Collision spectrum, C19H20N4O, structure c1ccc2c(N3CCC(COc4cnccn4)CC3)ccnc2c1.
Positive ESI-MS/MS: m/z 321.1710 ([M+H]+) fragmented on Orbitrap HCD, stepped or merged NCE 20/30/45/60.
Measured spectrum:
321.1705 100 C19H21N4O+
225.1385 49 C15H17N2+
157.0759 18 C10H9N2+
169.0760 9 C11H9N2+
131.0601 8 C8H7N2+
171.0916 6 C11H11N2+
183.0917 5 C12H11N2+
197.1073 5 C13H13N2+
